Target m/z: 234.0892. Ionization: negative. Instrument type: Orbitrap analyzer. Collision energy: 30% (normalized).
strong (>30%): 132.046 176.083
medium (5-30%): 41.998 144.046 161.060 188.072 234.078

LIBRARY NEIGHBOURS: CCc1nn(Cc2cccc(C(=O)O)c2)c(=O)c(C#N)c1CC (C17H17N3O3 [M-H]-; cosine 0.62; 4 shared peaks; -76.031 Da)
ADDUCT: [M-H]-
FORMULA: C11H13N3O3
FRAGMENTS: 176.083 C9H10N3O-
